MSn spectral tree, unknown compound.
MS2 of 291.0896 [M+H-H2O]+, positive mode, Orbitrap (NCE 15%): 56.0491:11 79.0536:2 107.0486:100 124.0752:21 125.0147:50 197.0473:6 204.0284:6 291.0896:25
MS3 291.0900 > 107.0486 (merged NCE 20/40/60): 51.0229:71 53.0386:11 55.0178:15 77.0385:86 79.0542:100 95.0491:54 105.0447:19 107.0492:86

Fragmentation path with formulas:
C15H16ClN2O2+ -(C8H9ClN2O)-> C7H7O+
Determine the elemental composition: C15H17ClN2O3
Best-matching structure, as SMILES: O=C(NCCC(O)c1ccco1)NCc1ccc(Cl)cc1
